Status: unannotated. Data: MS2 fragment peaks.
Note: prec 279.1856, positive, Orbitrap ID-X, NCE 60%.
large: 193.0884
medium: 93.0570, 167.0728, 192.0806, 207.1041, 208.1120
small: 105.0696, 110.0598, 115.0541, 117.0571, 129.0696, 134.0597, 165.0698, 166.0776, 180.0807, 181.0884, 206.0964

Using [M+H]+, the arithmetic 279.1856 - 1.0073 gives 278.1783 Da for M.
4 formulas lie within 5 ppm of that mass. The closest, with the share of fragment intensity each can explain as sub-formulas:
C19H22N2 +0.1 ppm, 98%
C9H20F2N8 +1.5 ppm, 33%
C16H23FN2O -4.0 ppm, 11%
With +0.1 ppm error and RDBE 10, C19H22N2 fits the fragments better than the alternatives.
Fragment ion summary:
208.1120 C15H14N+, loss of pyrrolidine (C4H9N)
207.1041 C15H13N+, loss of C4H10N
206.0964 C15H12N+, loss of C4H11N
193.0884 C14H11N+, loss of C5H12N
192.0806 C14H10N+, loss of C5H13N
Substructure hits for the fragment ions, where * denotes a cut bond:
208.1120 *CC=C(c1ccc(C)cc1)c1ccccn1
207.1041 *CC=C(c1ccc(C)cc1)c1ccccn1
206.0964 *CC=C(c1ccc(C)cc1)c1ccccn1
193.0884 *C=C(c1ccc(C)cc1)c1ccccn1
The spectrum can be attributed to triprolidine, C19H22N2, Cc1ccc(C(=CCN2CCCC2)c2ccccn2)cc1.
